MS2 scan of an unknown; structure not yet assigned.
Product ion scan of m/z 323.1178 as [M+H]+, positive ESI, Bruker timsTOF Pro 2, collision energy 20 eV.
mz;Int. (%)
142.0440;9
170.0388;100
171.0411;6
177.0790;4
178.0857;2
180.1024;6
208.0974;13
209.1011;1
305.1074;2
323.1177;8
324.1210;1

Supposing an [M+H]+ ion, M works out to 323.1178 - 1.0073 = 322.1105 Da.
Formula: C14H18N4O3S, +1.7 ppm, RDBE 8 (one of 60 candidates at 10 ppm).
Major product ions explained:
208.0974 C11H14NO3+, loss of C3H5N3S
180.1024 C10H14NO2+, loss of C4H5N3OS
170.0388 C6H8N3OS+, loss of C8H11NO2
142.0440 C5H8N3S+, loss of C9H11NO3
Everything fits COc1ccc(OC)c(NC(=O)C(C)Sc2nncn2C)c1, a C14H18N4O3S molecule.
